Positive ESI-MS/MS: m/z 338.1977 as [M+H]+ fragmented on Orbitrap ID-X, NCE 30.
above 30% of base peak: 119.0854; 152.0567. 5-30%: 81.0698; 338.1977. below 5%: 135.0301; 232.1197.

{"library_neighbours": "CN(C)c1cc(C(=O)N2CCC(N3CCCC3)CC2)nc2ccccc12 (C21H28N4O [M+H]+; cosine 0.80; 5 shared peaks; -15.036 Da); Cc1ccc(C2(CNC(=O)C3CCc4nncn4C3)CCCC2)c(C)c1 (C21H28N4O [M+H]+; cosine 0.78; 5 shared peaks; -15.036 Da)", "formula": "C19H23N5O", "fragments": "152.0567 C5H6N5O+; 135.0301 C5H3N4O+; 119.0854 C9H11+; 81.0698 C6H9+", "smiles": "Cc1ccc(C2(CNc3nc4[nH]ncc4c(=O)[nH]3)CCCC2)c(C)c1"}
